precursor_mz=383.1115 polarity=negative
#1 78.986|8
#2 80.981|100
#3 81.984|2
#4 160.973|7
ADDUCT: [M-H]-
FORMULA: C17H24N2O4S2
FRAGMENTS: 160.973 C5H5O2S2-, 80.981 C4HS-, 78.986 CH3O2S-
RDBE: 7
SMILES: O=C(NC1CCN(C(=O)C2CCCCC2)C1)c1csc(S(C)(=O)=O)c1
INSTRUMENT: Bruker timsTOF Pro 2
COLLISION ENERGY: 40 eV
CCS: 201.1
